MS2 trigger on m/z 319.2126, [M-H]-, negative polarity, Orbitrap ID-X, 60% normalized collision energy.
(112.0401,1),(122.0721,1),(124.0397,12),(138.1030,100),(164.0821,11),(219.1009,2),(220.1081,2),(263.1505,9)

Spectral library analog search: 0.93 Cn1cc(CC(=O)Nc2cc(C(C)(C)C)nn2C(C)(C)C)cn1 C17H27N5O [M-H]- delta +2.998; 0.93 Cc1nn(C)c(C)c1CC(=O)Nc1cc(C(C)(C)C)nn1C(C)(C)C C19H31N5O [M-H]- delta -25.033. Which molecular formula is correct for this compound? C17H28N4O2. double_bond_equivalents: 6. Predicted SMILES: CN1CC(C(=O)Nc2cc(C(C)(C)C)nn2C(C)(C)C)CC1=O.
